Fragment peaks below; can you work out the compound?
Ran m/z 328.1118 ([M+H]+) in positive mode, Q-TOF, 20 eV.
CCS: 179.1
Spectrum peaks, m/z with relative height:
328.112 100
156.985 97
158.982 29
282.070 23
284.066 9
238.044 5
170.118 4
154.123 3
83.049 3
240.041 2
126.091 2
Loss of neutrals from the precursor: C2H6O (ethanol) to 282.070
Top-ranked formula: C16H19ClFNO3
Suggested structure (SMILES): CCOC(=O)CC1CCN(C(=O)c2ccc(F)c(Cl)c2)CC1
